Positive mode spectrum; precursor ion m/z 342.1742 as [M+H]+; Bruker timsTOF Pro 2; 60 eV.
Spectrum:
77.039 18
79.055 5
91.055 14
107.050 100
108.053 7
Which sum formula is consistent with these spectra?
C17H27NO4S
Functional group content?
sulfone, alcohol, secondary amine, benzene ring
Suggested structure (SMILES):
CC(C)CC1COCC1NCc1ccc(S(=O)(=O)CCO)cc1
